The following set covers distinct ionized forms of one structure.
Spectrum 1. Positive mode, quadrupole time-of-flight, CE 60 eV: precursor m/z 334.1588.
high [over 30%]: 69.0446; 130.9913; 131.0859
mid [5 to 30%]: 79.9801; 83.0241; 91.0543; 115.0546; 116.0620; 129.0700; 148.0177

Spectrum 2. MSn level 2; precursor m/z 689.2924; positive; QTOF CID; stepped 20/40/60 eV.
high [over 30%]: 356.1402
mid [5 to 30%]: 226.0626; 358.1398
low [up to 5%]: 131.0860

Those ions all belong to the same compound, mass 333.1515 from 334.1588 as [M+H]+; 333.1516 from 689.2924 as [2M+Na]+.
Neutral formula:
C17H23N3O2S
For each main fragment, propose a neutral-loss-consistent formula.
from the [2M+Na]+ precursor, 356.1402 C17H23N3NaO2S+, 131.0860 C10H11+
Suggested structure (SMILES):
Cc1ccc2c(c1)CCC2NS(=O)(=O)c1cnn(CC(C)C)c1
Library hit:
N-(5-methyl-2,3-dihydro-1H-inden-1-yl)-1-(2-methylpropyl)-1H-pyrazole-4-sulfonamide
